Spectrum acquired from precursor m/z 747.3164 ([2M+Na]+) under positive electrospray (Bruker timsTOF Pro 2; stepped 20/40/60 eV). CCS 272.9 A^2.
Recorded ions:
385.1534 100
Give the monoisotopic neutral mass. 362.1630
Best-fit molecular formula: C22H22N2O3
